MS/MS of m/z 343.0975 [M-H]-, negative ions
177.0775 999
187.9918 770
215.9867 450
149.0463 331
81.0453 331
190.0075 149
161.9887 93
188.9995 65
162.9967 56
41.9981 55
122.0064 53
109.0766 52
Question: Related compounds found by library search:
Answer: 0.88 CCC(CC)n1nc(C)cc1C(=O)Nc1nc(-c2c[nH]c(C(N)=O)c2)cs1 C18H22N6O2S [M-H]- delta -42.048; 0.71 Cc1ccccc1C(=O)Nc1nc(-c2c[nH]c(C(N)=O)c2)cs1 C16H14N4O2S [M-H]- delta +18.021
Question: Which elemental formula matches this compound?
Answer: C15H16N6O2S
Question: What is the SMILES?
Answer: CCn1nc(C)cc1C(=O)Nc1nc(-c2c[nH]c(C(N)=O)c2)cs1
Question: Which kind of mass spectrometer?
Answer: Orbitrap ID-X
Question: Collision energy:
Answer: NCE 60
